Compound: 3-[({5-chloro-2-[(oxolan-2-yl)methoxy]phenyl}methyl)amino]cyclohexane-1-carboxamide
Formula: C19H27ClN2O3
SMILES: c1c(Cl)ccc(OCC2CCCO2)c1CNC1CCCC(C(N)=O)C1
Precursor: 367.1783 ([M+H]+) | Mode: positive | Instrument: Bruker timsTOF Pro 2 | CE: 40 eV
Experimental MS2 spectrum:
83.050 : 6.0%
85.066 : 3.4%
91.055 : 2.8%
115.053 : 3.5%
117.070 : 21.3%
126.093 : 7.4%
139.031 : 5.7%
141.011 : 19.8%
143.028 : 9.8%
145.065 : 8.2%
146.073 : 96.1%
153.048 : 25.9%
155.026 : 54.1%
163.032 : 8.0%
179.026 : 17.5%
179.061 : 4.2%
181.042 : 100.0%
197.068 : 2.8%
197.072 : 3.5%
207.058 : 12.6%
